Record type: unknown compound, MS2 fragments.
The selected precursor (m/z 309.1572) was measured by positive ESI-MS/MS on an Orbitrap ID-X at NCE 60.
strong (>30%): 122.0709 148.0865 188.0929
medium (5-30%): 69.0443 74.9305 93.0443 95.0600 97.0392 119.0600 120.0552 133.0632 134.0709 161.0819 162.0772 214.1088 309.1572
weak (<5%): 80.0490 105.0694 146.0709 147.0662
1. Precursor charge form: [M+H]+
2. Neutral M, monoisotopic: 308.1498
3. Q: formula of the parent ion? C15H17N8+
4. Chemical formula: C15H16N8
5. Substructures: aniline nitrogen; piperazine; imidazole; pyrimidine
6. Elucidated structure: c1cnc(N2CCN(c3cc(-n4ccnc4)ncn3)CC2)nc1
7. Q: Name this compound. 4-(1H-imidazol-1-yl)-6-[4-(pyrimidin-2-yl)piperazin-1-yl]pyrimidine
